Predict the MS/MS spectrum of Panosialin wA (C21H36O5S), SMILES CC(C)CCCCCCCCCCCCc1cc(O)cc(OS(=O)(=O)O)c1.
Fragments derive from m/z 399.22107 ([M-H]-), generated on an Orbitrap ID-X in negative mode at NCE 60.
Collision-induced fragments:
79.95709/33 [O3S-] 201.99355/100 [C7H6O5S-] 215.00104/17 [C8H7O5S-] 277.25287/10 [C19H33O-] 319.26242/31 [C21H35O2-] 399.21909/31 [C21H35O5S-]
